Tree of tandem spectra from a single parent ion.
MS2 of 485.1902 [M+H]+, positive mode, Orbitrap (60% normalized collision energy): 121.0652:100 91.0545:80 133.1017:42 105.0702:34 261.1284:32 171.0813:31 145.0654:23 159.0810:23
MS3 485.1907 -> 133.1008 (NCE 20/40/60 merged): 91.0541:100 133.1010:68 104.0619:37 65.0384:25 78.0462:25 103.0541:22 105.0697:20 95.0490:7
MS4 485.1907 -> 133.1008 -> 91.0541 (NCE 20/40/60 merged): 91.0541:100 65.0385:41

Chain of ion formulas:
C25H32ClF2O5+ -(C15H19ClF2O5)-> C10H13+ -(C3H6)-> C7H7+
{"formula": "C25H31ClF2O5", "class": "Lipids and lipid-like molecules > Steroids and steroid derivatives > Pregnane steroids", "smiles": "CCC(=O)OC1(C(=O)CCl)C(C)CC2C3CC(F)C4=CC(=O)C=CC4(C)C3(F)C(O)CC21C", "name": "Halobetasol propionate"}
